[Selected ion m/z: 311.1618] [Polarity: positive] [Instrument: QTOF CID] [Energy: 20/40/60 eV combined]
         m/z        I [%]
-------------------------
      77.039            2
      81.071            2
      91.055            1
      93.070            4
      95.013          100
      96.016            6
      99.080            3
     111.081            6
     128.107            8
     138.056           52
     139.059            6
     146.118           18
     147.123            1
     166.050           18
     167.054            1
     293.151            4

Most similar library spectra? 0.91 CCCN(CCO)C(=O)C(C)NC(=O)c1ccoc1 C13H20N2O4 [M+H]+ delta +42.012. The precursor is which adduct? [M+H]+. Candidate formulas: C12H23FN2O6 (+1.6 ppm), C15H22N2O5 (+5.3 ppm), C12H26N2O5S (-5.5 ppm), C18H27ClS (+7.5 ppm), C20H22O3 (-7.6 ppm); 31 CHNOPSFCl formulas within 10 ppm. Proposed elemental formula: C15H22N2O5. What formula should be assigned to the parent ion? C15H23N2O5+. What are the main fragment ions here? 166.050 C8H8NO3+; 146.118 C7H16NO2+; 138.056 C7H8NO2+; 128.107 C7H14NO+; 95.013 C5H3O2+. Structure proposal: CC(C)CC(CNC(=O)C(C)NC(=O)c1ccco1)C(=O)O.
